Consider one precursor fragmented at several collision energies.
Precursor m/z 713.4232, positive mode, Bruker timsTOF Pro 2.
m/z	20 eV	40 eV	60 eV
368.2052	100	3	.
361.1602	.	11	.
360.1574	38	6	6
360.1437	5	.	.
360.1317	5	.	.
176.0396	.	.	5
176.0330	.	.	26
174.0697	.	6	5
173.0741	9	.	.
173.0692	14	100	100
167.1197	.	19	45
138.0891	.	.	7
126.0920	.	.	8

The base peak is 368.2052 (C18H27N5NaO2+) when the collision energy is low and 173.0692 (C8H10N2NaO+) when it is high.
1. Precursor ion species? [2M+Na]+
2. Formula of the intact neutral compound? C18H27N5O2
3. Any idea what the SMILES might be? CCn1cc(C2OCCCC2NCc2ccc(C(=O)N(C)C)[nH]2)cn1
